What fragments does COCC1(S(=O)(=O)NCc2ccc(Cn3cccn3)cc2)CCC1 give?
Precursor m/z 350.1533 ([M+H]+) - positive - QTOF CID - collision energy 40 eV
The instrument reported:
strong (>30%): 119.074
medium (5-30%): 91.055 171.093 118.066 158.097 105.071
weak (<5%): 144.084 132.082 117.071 93.070 186.129 131.086 134.061 99.082
Ion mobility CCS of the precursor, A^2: 176.9
